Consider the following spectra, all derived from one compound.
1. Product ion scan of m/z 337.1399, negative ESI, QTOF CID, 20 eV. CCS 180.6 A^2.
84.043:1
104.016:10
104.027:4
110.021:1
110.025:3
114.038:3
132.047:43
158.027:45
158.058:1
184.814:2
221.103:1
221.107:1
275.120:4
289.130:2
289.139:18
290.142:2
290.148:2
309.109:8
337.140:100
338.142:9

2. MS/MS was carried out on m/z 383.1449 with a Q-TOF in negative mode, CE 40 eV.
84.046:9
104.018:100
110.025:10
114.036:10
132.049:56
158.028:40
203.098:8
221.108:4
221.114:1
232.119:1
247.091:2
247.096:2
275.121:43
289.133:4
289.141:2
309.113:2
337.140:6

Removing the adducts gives 338.1472 from 337.1399 as [M-H]-, 338.1467 from 383.1449 as [M+HCOO]-.
FORMULA	C17H23FN2O2S
FRAGMENTS	from the [M-H]- precursor, 309.109 C15H18FN2O2S-; 289.139 C16H21N2OS-; 275.120 C15H16FN2O2-; 158.027 C6H8NO2S-
SMILES	O=C(NCC1(O)CCSC1)NCC1(c2ccc(F)cc2)CCC1
